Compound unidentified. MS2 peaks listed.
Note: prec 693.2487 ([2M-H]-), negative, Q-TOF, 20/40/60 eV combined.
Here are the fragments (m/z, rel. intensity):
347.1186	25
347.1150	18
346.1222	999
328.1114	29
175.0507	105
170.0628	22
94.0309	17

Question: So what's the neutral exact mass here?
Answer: 347.1270
Question: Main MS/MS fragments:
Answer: 175.0507 C9H7N2O2-
Question: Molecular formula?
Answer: C20H17N3O3
Question: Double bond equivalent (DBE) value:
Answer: 14
Question: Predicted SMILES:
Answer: Cc1c(NC(=O)c2cccc(Oc3ccncc3)c2)cccc1C(N)=O
